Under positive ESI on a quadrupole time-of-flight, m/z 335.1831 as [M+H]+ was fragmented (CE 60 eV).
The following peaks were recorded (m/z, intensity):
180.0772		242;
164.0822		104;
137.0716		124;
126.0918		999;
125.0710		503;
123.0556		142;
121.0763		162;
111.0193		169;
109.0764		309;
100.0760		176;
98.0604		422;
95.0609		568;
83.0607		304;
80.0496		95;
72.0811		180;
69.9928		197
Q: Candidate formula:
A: C15H22N6O3
Q: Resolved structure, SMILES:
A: CCN1CCOC(CNC(=O)c2nonc2C)C1c1ccnn1C
